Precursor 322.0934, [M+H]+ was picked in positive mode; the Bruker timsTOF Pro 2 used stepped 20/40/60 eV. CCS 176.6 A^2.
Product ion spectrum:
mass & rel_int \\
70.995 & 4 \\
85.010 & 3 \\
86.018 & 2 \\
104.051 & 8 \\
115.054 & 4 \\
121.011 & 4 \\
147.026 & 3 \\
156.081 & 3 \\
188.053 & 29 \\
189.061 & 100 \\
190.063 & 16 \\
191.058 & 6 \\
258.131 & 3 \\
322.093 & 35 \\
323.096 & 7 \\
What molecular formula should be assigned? C16H19NO2S2. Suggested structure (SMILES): Cc1nc(-c2ccccc2)sc1CS(=O)(=O)C1CCCC1. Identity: 5-[(cyclopentanesulfonyl)methyl]-4-methyl-2-phenyl-1,3-thiazole.
